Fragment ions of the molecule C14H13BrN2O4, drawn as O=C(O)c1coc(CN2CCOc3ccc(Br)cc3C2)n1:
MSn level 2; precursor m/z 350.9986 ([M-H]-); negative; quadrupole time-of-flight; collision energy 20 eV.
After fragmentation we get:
m/z:
307.009, 123.056, 351.000, 97.041, 82.029, 170.945, 265.984, 184.960
Intensity:
999, 929, 414, 77, 76, 61, 48, 22
ann:
C13H12BrN2O2-, C6H7N2O-, C14H12BrN2O4-, C4H5N2O-, C4H4NO-, C6H4BrO-, -, C7H6BrO-
CCS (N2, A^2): 182.6
